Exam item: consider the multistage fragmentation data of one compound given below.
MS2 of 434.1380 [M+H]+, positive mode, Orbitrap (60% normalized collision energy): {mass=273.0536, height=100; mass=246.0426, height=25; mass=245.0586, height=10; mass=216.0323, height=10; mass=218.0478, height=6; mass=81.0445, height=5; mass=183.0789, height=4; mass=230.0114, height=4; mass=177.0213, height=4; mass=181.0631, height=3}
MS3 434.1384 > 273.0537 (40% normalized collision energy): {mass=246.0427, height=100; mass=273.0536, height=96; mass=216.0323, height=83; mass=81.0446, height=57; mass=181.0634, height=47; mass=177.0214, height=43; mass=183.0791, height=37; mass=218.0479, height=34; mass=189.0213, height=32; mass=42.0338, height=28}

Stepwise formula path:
C23H21ClN5O2+ -(C10H11NO)-> C13H10ClN4O+
1. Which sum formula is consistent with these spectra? C23H20ClN5O2
2. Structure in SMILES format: Cc1nn(CC(=O)N2CCCc3ccccc32)c(=O)c2c1cnn2-c1cccc(Cl)c1
